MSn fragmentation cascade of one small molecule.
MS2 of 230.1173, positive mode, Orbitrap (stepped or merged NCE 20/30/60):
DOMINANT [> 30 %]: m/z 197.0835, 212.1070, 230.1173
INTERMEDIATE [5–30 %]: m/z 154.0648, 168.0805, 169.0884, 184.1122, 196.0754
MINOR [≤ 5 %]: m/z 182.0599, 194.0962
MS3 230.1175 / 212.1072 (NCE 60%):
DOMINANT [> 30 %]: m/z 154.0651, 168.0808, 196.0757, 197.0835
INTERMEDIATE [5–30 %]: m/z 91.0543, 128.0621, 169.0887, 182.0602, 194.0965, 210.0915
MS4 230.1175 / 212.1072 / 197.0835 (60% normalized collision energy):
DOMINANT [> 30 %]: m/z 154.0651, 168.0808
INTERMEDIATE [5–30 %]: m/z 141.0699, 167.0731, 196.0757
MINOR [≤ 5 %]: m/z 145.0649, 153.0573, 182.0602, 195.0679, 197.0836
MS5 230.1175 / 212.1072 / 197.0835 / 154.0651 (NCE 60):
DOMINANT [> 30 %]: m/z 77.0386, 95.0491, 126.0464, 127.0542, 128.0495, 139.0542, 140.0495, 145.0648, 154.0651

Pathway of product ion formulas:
C14H16NO2+, minus H2O gives C14H14NO+, minus CH3 gives C13H11NO+, minus C2H3O gives C11H8N+
adduct	[M+H]+
formula	C14H15NO2
smiles	Cc1ccc(C)n1-c1ccc(C)cc1C(=O)O
name	2-(2,5-dimethyl-1H-pyrrol-1-yl)-5-methylbenzoic acid
